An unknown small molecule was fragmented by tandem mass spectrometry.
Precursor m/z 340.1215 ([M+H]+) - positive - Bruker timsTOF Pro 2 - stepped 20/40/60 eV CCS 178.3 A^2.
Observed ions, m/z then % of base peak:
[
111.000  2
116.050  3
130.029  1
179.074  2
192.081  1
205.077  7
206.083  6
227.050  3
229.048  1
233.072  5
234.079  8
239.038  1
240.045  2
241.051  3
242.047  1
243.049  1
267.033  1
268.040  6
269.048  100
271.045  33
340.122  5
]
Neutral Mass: 339.1138
Precursor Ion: C19H19ClN3O+
Fragments: 269.048 C15H10ClN2O+; 268.040 C15H9ClN2O+; 233.072 C15H9N2O+; 206.083 C14H10N2+; 205.077 C14H9N2+
Neutral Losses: C4H9N (pyrrolidine) to 269.048
Formula: C19H18ClN3O
Rdbe: 12
Groups: amide, aniline nitrogen, nitrile, benzene ring, pyrrolidine, aryl chloride
Smiles: N#Cc1ccccc1CNc1ccc(Cl)cc1C(=O)N1CCCC1
Name: 2-({[4-chloro-2-(pyrrolidine-1-carbonyl)phenyl]amino}methyl)benzonitrile
